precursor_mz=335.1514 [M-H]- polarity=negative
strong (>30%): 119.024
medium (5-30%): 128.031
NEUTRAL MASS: 336.1586
FORMULA: C19H20N4O2
SMILES: Cc1cccc(NC(=O)N2CCC(Oc3ncccc3C#N)CC2)c1
INSTRUMENT: Orbitrap ID-X
COLLISION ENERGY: NCE 15
